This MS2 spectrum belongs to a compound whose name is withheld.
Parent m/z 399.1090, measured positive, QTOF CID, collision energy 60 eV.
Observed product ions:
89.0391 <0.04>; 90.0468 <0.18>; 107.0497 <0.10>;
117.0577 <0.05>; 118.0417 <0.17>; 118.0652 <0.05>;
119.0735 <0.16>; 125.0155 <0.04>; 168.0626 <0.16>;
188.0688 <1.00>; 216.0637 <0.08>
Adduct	[M+H]+
Precursor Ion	C19H19ClF3N2O2+
Formula	C19H18ClF3N2O2
Rdbe	10
Groups	amide, benzene ring, trifluoromethyl, aryl chloride
Smiles	CN(Cc1ccc(C(=O)NCC(F)(F)F)cc1)C(=O)Cc1ccc(Cl)cc1
